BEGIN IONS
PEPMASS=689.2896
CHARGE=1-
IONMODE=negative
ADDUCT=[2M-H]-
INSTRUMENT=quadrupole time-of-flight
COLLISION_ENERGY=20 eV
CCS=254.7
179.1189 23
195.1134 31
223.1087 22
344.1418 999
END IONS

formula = C18H20FN3O3
precursor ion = C36H39F2N6O6-
rdbe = 10
smiles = O=C(O)C1CC2CCCCC2N1Cc1nc(-c2ccc(F)cc2)no1
